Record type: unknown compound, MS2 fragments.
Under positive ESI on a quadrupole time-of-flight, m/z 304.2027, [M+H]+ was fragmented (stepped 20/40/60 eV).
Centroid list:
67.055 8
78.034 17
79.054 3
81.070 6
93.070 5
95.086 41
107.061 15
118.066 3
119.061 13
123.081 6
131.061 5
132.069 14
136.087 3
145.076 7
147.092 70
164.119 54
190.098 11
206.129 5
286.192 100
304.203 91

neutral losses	H2O (water) to 286.192
formula	C17H25N3O2
smiles	O=C(CC1(O)CCCCC1)NC1CCN(c2ccccn2)C1
